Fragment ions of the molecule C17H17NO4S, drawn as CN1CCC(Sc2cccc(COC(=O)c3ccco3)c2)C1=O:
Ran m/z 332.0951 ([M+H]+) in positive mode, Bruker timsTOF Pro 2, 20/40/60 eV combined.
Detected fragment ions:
{173.0612, 999}  {203.0950, 883}  {168.0939, 619}  {135.0265, 476}
CCS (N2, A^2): 186.6
